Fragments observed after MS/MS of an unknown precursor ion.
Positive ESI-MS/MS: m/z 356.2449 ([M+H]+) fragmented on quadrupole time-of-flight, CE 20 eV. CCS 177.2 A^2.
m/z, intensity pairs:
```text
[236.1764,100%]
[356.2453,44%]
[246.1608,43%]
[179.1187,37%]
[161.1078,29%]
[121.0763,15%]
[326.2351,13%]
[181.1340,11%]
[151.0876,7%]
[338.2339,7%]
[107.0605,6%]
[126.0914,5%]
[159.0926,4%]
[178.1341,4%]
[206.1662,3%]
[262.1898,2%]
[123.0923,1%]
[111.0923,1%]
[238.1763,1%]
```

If [M+H]+ is correct, the neutral compound is 356.2449 - 1.0073 = 355.2376 Da.
Exam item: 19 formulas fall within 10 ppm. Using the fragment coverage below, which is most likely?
C20H29N5O +1.2 ppm, 93%
C17H30FN5O2 -2.1 ppm, 78%
C18H34N3O2P -3.5 ppm, 77%
C19H34ClN3O -4.0 ppm, 66%
C17H33N5OS -8.3 ppm, 73%
Looks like C20H29N5O is the answer: fragments fit, +1.2 ppm, RDBE 9.
Top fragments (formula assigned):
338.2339 C20H28N5+, loss of water (H2O)
326.2351 C19H28N5+, loss of formaldehyde (CH2O)
246.1608 C14H20N3O+, loss of C6H10N2
236.1764 C13H22N3O+, loss of C7H8N2
181.1340 C10H17N2O+, loss of C10H13N3
179.1187 C10H15N2O+, loss of C10H15N3
161.1078 C10H13N2+, loss of C10H17N3O
151.0876 C8H11N2O+, loss of C12H19N3
121.0763 C7H9N2+, loss of C13H21N3O
Substructures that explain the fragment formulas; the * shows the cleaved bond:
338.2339 *CCC(NC1CCN(c2ccccn2)CC1)C(*)c1c(C)nn(C)c1C
326.2351 *CC(NC1CCN(c2ccccn2)CC1)C(*)c1c(C)nn(C)c1C
246.1608 *C1OCCC1NC1CCN(c2ccccn2)CC1
181.1340 *C1CCOC1c1c(C)nn(C)c1C
ID: Cc1nn(C)c(C)c1C1OCCC1NC1CCN(c2ccccn2)CC1  FORMULA: C20H29N5O
